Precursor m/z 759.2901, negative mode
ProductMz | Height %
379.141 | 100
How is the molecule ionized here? [2M-H]-. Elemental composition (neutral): C20H20N4O4. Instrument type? Bruker timsTOF Pro 2. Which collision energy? 20 eV. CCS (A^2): 257.0.
